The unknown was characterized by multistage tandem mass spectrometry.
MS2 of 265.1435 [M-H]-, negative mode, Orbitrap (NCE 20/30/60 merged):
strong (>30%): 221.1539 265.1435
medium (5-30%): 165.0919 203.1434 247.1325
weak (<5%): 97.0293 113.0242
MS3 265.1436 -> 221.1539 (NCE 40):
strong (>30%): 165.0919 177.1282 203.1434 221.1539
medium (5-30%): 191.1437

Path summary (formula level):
C15H21O4- -(CO2)-> C14H21O2-
Formula: C15H22O4
Np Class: Terpenoids; Sesquiterpenoids
Smiles: C1(O)C2=C(CC(C)(O)C3CC(C)(C)CC13)C(=O)OC2
Name: 5,9-dihydroxy-5,7,7-trimethyl-4,5a,6,8,8a,9-hexahydro-1H-azuleno[5,6-c]furan-3-one
